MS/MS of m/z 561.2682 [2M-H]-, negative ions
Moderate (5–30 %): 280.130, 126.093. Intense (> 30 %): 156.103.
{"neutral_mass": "281.1376", "formula": "C13H19N3O4", "fragments": "280.130 C13H18N3O4-; 156.103 C8H14NO2-; 126.093 C7H12NO-", "rdbe": "6", "smiles": "CC(C(=O)Nc1ccn(CC(=O)O)n1)C1CCOCC1", "instrument": "Bruker timsTOF Pro 2", "collision_energy": "60 eV", "ccs": "238.1"}
